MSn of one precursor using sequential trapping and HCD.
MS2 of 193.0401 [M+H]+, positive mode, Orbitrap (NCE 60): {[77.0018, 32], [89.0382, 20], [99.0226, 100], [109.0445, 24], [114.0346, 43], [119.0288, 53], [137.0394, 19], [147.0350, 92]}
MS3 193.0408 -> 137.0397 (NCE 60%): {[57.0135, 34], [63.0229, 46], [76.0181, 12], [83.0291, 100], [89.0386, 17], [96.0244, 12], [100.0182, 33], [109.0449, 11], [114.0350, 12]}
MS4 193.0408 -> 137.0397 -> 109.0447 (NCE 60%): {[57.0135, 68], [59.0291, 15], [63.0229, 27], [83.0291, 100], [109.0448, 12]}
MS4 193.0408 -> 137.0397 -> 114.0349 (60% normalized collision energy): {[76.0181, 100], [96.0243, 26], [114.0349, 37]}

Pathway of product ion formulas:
C9H6FN2O2+ -(CN2O)-> C8H6FO+ -(CO)-> C7H6F+
{"formula": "C9H5FN2O2", "smiles": "O=C(O)c1cc2ccc(F)cc2nn1"}
